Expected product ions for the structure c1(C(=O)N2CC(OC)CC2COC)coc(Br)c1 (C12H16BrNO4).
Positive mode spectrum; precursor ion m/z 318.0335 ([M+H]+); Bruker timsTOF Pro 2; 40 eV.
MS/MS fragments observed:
strong (>30%): 172.9237
medium (5-30%): 286.0078 144.9289 116.9339
weak (<5%): 157.9601
Ion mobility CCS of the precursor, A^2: 160.6
